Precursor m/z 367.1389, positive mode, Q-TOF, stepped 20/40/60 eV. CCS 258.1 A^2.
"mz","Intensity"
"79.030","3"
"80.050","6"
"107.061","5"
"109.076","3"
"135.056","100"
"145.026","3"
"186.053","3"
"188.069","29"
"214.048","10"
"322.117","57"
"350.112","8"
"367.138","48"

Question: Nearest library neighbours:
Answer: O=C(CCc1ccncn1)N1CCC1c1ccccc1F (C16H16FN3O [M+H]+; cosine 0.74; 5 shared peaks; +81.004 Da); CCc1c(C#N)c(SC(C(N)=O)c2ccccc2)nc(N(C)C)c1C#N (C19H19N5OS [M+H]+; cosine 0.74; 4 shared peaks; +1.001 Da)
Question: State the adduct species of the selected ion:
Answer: [M+H]+
Question: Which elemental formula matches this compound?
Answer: C17H17F3N4O2
Question: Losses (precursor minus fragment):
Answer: CH3NO (formamide (or NH3 + CO)) to 322.117
Question: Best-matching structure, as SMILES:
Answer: CC(NC(=O)c1cnn2c1CCC2)(C(N)=O)c1cccc(C(F)(F)F)c1
